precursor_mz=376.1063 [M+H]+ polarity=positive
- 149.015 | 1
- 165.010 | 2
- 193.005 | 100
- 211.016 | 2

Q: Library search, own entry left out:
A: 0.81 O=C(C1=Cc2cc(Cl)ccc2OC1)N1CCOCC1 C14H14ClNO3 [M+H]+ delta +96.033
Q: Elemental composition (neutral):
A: C18H18ClN3O4
Q: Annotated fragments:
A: 193.005 C10H6ClO2+
Q: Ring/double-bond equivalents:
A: 11
Q: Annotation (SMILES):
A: O1CC(C(=O)N2CC(OC)CC2c2nnc(C)o2)=Cc2cc(Cl)ccc21
Q: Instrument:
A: Orbitrap ID-X
Q: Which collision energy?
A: NCE 30
